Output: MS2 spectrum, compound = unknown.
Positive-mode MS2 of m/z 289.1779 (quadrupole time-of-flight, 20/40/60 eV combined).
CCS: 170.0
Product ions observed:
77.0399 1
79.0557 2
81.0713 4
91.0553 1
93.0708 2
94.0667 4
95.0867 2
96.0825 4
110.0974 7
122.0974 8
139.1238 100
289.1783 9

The [M+H]+ assignment implies a neutral mass of 289.1779 - 1.0073 = 288.1706 Da.
The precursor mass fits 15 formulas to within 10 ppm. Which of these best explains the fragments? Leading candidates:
C11H21FN6O2 -1.3 ppm, 100%
C14H20N6O +2.7 ppm, 100%
C12H25N4O2P -3.1 ppm, 100%
C11H24N6OS -9.0 ppm, 100%
Both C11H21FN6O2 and C14H20N6O rationalize the MS/MS pattern to the same extent, and the correct formula is C14H20N6O (+2.7 ppm, RDBE 8).
MS2 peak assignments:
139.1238 C8H15N2+, loss of C6H6N4O
122.0974 C8H12N+, loss of C6H9N5O
110.0974 C7H12N+, loss of C7H9N5O
96.0825 C6H10N+, loss of C8H11N5O
94.0667 C6H8N+, loss of C8H13N5O
81.0713 C6H9+, loss of C8H12N6O
Pretty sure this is 3-({8-amino-6-azaspiro[3.4]octan-6-yl}methyl)-7-methyl-7H,8H-[1,2,4]triazolo[4,3-a]pyrazin-8-one, C14H20N6O, SMILES Cn1ccn2c(CN3CC(N)C4(CCC4)C3)nnc2c1=O.
